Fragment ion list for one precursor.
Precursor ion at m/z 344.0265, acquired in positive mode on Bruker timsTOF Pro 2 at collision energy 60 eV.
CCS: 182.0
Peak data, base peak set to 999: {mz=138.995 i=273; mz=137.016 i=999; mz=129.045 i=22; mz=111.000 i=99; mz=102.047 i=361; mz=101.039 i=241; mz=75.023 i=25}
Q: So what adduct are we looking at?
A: [M+H]+
Q: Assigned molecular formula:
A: C16H10ClN3O2S
Q: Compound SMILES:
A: O=c1c2sccc2ncn1Cc1ncc(-c2ccc(Cl)cc2)o1
